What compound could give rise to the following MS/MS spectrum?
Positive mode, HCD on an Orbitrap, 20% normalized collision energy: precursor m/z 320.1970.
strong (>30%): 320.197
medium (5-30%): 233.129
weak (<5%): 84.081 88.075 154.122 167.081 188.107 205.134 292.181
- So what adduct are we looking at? [M+H]+
- exact_mass_neutral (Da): 319.1896
- Main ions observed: 233.129 C13H17N2O2+; 88.075 C4H10NO+
- Which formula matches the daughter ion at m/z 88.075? C4H10NO+
- Neutral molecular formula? C17H25N3O3
- Structure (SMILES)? C1CCCc2onc(C(=O)NCC3(N4CCOCC4)CCC3)c21
